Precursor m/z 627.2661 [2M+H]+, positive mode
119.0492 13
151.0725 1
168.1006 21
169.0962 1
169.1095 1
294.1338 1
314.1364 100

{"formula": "C16H18F3NO2", "smiles": "O=C(NC1CCCCC1C(F)(F)F)C1Cc2ccccc2O1", "name": "N-[2-(trifluoromethyl)cyclohexyl]-2,3-dihydro-1-benzofuran-2-carboxamide", "instrument": "Bruker timsTOF Pro 2", "collision_energy": "40 eV", "ccs": "243.4"}
